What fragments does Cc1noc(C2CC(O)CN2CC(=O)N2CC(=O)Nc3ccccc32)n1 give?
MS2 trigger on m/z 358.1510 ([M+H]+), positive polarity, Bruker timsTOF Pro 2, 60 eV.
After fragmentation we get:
|peak_mz|Height|label|
|-----|-----|-----|
|80.050|100|C5H6N+|
|133.053|21|C6H5N4+|
|133.077|19|C8H9N2+|
|161.071|10|C9H9N2O+|
|131.061|8|C8H7N2+|
|119.061|8|C7H7N2+|
|78.035|5|C5H4N+|
|105.058|5|C7H7N+|
|147.056|5|C8H7N2O+|
|92.050|4|C6H6N+|
|106.065|4|C7H8N+|
|121.077|3|C7H9N2+|
|104.050|3|C7H6N+|
|132.068|3|C8H8N2+|
|126.056|3|C6H8NO2+|
|69.045|2|C3H5N2+|
|98.061|2|C5H8NO+|
